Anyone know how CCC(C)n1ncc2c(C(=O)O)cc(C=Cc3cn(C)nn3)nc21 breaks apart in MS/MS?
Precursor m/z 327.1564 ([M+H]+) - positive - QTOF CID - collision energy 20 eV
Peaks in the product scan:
# m/z,I
243.0886,100
327.1568,67
202.0622,25
225.0780,24
299.1515,20
258.1247,7
214.0614,7
271.0957,5
226.0616,3
158.0729,2
240.1127,2
